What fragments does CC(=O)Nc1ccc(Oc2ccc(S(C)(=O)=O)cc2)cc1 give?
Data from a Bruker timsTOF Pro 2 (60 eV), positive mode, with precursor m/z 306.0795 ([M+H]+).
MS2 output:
66.0464=5.8 | 80.0494=2.6 |
92.0503=6.5 | 93.0576=100.0 |
108.0449=9.1 | 156.0805=3.2
